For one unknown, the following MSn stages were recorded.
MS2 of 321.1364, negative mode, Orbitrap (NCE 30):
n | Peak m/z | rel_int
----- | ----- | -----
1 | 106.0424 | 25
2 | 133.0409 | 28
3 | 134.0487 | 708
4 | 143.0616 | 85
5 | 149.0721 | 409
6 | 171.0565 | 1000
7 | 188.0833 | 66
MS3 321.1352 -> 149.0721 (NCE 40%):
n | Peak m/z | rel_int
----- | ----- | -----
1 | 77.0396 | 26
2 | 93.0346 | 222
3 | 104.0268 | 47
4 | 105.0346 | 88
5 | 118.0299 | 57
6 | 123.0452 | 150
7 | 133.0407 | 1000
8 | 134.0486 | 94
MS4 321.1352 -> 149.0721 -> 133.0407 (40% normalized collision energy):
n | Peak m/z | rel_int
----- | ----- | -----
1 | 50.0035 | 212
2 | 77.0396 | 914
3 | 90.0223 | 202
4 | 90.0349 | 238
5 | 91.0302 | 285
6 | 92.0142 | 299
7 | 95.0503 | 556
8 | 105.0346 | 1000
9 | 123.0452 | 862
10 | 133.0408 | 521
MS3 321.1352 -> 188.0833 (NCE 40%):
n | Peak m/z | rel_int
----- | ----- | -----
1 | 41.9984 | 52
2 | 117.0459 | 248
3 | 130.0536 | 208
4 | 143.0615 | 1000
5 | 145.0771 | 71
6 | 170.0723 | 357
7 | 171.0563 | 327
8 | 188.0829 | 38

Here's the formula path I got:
C18H17N4O2- -(C10H8N2O)-> C8H9N2O- -(CH4)-> C7H5N2O-
C18H17N4O2- -(C8H7NO)-> C10H10N3O-
What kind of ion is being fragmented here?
[M-H]-
Molecular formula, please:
C18H18N4O2
Compound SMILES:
COc1ccc(C=NNC(=O)CCc2nc3ccccc3[nH]2)cc1
